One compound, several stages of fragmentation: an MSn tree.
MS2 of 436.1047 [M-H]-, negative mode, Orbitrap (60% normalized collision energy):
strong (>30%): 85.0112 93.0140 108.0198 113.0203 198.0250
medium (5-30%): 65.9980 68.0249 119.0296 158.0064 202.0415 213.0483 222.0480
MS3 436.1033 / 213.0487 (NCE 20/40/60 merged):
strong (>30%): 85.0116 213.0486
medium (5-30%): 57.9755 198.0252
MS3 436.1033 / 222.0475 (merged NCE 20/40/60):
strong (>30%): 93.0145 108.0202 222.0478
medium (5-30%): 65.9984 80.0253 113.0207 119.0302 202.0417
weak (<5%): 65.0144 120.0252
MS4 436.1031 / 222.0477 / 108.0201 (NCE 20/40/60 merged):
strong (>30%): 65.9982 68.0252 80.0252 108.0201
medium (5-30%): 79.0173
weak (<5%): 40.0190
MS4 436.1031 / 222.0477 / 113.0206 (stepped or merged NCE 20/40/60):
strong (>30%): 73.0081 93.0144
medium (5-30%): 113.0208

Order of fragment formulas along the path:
C22H16F2N5OS-, minus C10H7F2N3O gives C12H9N2S-
{"formula": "C22H17F2N5OS", "class": "Phenylpropanes", "smiles": "CC(c1nc(-c2ccc(C#N)cc2)cs1)C(O)(Cn1cncn1)c1cc(F)ccc1F", "name": "Isavuconazole"}
